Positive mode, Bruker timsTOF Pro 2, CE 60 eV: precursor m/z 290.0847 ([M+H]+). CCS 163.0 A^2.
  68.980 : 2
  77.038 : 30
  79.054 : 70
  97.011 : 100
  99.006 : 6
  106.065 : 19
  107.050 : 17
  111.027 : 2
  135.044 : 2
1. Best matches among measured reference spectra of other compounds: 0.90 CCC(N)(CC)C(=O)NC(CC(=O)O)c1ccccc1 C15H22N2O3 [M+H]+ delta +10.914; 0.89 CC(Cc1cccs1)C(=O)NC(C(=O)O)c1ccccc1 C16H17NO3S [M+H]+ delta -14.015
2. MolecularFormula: C15H15NO3S
3. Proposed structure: O=C(CCc1cccs1)NC(C(=O)O)c1ccccc1
